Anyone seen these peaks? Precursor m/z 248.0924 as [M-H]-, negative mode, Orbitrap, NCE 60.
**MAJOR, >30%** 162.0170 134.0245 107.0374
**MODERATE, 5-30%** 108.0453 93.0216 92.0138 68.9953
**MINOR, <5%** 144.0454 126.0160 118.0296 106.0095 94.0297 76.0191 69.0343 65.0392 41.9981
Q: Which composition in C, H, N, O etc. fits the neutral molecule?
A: C13H15NO4
Q: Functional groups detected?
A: carboxylic acid; lactam; methoxy; benzene ring
Q: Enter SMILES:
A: COc1ccccc1N1CC(C(=O)O)CCC1=O
Q: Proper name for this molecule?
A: 1-(2-methoxyphenyl)-6-oxopiperidine-3-carboxylic acid
